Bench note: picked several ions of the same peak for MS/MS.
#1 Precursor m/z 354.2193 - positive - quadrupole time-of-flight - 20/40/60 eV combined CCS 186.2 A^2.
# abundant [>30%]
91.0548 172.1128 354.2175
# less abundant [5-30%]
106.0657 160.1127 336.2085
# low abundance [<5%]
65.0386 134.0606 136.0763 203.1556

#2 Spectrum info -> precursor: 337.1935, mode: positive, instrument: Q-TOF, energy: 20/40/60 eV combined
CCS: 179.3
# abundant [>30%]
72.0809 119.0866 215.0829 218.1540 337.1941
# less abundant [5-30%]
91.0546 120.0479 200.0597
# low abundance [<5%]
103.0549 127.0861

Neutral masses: 336.1855 from 354.2193 as [M+NH4]+; 336.1862 from 337.1935 as [M+H]+.
Suggest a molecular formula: C18H28N2O2S. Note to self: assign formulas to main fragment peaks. from the [M+NH4]+ precursor, 203.1556 C13H19N2+; 172.1128 C12H14N+; 160.1127 C11H14N+; 91.0548 C7H7+. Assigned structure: Cc1ccc(C)c(CC(=O)NCC(C)(C)N2CCS(=O)CC2)c1.
